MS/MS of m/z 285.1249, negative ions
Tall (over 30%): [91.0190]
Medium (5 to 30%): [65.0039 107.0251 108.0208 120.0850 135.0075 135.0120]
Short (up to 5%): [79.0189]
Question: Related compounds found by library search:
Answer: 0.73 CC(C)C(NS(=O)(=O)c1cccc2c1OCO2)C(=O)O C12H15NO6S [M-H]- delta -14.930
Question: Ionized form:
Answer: [M-H]-
Question: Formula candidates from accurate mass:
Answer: C16H18N2O3 (+1.5 ppm), C11H21F3N2OS (-1.7 ppm), C13H25ClF2S (-4.1 ppm); 31 CHNOPSFCl formulas within 10 ppm
Question: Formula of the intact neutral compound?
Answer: C16H18N2O3
Question: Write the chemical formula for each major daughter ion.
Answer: 135.0075 C7H3O3-; 108.0208 C6H4O2-; 91.0190 C6H3O-
Question: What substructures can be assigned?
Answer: amide, phenol, benzene ring, pyridine
Question: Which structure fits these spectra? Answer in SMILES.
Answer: CC(C)(CNC(=O)c1ccc(O)cc1O)c1ccncc1
Question: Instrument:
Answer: Bruker timsTOF Pro 2
Question: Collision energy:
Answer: 60 eV
Question: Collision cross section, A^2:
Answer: 170.7
